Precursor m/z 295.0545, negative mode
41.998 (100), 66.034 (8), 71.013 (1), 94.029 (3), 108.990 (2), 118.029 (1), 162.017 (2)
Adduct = [M-H]-
Formula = C10H11F3N2O5
Fragments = 41.998 CNO-
Diagnostic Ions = 41.998 = cyanate
Class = Pyrimidine nucleosides / Pyrimidine 2-deoxyribonucleosides
Smiles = O=c1[nH]c(=O)n(C2CC(O)C(CO)O2)cc1C(F)(F)F
Name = Trifluridine
Instrument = Orbitrap ID-X
Collision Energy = NCE 60%
